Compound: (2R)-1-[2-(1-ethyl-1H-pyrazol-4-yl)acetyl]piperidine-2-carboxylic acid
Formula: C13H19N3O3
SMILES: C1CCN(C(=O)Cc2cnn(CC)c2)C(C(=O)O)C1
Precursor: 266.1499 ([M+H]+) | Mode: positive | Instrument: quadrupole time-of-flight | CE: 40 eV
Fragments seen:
# DOMINANT (above 30% of base peak)
109.076 [C6H9N2+] 81.045 [C4H5N2+] 84.081 [C5H10N+] 155.082
# INTERMEDIATE (5-30%)
127.050 130.087 [C6H12NO2+]
# MINOR (below 5%)
137.072 [C7H9N2O+]
CCS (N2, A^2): 166.9
